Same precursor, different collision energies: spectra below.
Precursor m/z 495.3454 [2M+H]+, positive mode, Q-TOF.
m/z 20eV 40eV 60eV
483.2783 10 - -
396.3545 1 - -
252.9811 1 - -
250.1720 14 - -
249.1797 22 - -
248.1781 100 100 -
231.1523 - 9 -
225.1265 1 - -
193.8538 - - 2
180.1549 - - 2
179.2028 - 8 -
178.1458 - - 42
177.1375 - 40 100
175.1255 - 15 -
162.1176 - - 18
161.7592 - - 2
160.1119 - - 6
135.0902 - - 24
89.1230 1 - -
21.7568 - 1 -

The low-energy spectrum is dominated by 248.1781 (C14H22N3O+), the high-energy spectrum by 177.1375 (C11H17N2+).
Formula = C14H21N3O
Smiles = CC1CN(C)c2ccccc2N(C(=O)C(C)N)C1
